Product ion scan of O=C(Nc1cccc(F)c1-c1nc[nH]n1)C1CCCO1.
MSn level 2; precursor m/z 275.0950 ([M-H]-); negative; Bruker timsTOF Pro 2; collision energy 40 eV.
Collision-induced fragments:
115.0303 4
129.0453 2 C8H5N2-
157.0522 10 C8H5N4-
161.0396 3
177.0587 100 C8H6FN4-
184.0398 3
187.0426 6 C9H4FN4-
257.0845 2 C13H10FN4O-
